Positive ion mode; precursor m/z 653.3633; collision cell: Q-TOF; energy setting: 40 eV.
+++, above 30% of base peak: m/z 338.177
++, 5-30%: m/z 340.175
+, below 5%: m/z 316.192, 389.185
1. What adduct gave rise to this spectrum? [2M+Na]+
2. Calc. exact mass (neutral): 315.1868
3. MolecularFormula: C16H29NO3S
4. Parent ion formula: C32H58N2NaO6S2+
5. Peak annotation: 338.177 C16H29NNaO3S+
